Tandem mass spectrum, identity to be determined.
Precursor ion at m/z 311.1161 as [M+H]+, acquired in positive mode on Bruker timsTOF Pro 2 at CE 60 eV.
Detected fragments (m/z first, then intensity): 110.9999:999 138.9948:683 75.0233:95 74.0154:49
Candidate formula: C15H19ClN2O3. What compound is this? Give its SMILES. CC(C(=O)O)N1CCCN(C(=O)c2ccccc2Cl)CC1.
